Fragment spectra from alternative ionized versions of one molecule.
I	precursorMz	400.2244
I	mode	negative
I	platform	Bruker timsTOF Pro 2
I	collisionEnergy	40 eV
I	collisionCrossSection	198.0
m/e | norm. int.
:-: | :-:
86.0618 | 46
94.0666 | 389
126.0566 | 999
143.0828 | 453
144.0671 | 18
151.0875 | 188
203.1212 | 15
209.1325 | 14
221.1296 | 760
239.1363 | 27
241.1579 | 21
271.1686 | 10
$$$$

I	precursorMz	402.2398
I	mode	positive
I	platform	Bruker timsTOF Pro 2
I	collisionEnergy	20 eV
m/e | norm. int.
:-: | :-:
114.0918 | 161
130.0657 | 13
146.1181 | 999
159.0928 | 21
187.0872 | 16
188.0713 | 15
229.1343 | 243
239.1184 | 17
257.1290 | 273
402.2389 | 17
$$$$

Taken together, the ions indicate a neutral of 401.2317 from 400.2244 as [M-H]-; 401.2325 from 402.2398 as [M+H]+.
- Which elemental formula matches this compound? C22H31N3O4
- Can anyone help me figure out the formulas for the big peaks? from the [M-H]- precursor, 221.1296 C12H17N2O2-, 151.0875 C8H11N2O-, 143.0828 C6H11N2O2-, 126.0566 C6H8NO2-, 94.0666 C6H8N-
- Structure, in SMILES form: c1ccc2[nH]cc(CC(NC(=O)C(C)C)C(=O)N3CCC(CO)(OC)CC3)c2c1
